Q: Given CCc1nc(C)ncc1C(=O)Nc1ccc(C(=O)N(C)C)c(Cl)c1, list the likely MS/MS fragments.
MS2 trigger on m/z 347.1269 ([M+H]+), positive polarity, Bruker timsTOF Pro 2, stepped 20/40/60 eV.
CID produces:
weak, 0-5%	72.0446,80.0496,108.0451,154.9901
medium, 5-30%	121.0767,154.0060
strong, 30-100%	149.0719,302.0699,347.1279
Collision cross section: 174.1
